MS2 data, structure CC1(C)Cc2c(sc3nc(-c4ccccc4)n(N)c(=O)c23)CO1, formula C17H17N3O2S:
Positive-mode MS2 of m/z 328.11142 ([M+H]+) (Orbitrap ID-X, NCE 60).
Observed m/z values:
strong (>30%): 241.05580
medium (5-30%): 95.04886 104.04927 119.06014 152.01627 212.05290 270.07013
weak (<5%): 105.04449 110.01823 122.00559 167.02734 210.05846 240.08434 253.04321 254.05072
